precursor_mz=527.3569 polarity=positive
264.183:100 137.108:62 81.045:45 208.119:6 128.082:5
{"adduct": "[2M+H]+", "formula": "C13H21N5O", "fragments": "264.183 C13H22N5O+; 208.119 C9H14N5O+; 137.108 C8H13N2+; 128.082 C5H10N3O+; 81.045 C4H5N2+", "smiles": "CCCc1nnc(NCc2cnn(C(C)(C)C)c2)o1", "instrument": "Bruker timsTOF Pro 2", "collision_energy": "20/40/60 eV combined", "ccs": "241.0"}
